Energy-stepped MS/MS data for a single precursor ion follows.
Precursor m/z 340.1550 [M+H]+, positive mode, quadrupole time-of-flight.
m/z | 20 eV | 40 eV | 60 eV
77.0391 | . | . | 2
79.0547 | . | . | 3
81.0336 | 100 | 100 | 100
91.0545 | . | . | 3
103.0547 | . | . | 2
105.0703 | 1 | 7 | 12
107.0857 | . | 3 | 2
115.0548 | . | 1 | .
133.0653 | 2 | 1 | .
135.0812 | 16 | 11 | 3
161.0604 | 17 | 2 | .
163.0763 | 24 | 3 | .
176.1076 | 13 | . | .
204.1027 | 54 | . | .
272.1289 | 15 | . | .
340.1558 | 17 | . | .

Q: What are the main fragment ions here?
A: 272.1289 C16H18NO3+; 204.1027 C12H14NO2+; 176.1076 C11H14NO+; 163.0763 C10H11O2+; 161.0604 C10H9O2+; 135.0812 C9H11O+; 105.0703 C8H9+; 81.0336 C5H5O+
Q: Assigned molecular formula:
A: C20H21NO4
Q: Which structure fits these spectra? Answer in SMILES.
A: Cc1cccc(OCC(=O)N(Cc2ccco2)Cc2ccco2)c1C
Q: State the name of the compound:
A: 2-(2,3-dimethylphenoxy)-N,N-bis[(furan-2-yl)methyl]acetamide
